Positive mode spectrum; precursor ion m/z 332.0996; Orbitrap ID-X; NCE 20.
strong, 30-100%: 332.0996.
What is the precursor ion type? [M+H]+
Candidate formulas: C15H17N5S2 (-0.6 ppm), C10H20F2N3O3PS (-2.4 ppm), C10H18FNO10 (+2.6 ppm), C12H15F2N5O2S (+2.6 ppm), C11H20ClF2N3O2S (-2.9 ppm); 33 CHNOPSFCl formulas within 5 ppm
Determine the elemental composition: C15H17N5S2
Deduce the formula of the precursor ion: C15H18N5S2+
